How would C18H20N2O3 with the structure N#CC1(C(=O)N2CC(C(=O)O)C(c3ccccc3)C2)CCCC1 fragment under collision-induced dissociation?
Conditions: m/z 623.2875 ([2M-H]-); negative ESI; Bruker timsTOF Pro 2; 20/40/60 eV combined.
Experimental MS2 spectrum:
mz,intensity,formula
94.067,192,C6H8N-
117.072,20,C9H9-
267.151,103,C17H19N2O-
311.140,999,C18H19N2O3-
Collision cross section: 248.0
